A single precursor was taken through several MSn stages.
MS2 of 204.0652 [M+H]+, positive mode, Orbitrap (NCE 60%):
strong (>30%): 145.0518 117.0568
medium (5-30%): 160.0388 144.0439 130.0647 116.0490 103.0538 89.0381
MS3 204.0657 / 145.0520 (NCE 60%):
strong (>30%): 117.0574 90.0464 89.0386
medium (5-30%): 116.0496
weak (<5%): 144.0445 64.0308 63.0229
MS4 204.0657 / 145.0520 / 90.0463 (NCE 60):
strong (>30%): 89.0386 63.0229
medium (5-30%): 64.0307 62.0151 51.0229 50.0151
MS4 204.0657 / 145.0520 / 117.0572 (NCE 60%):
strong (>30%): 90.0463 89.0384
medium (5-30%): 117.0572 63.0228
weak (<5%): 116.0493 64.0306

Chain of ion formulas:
C11H10NO3+, minus C2H3O2 gives C9H7NO+, minus C2HNO gives C7H6+
C11H10NO3+, minus C2H3O2 gives C9H7NO+, minus CO gives C8H7N+
{"formula": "C11H9NO3", "class": "Isoquinolines and derivatives", "smiles": "Cn1cc(C(=O)O)c2ccccc2c1=O"}
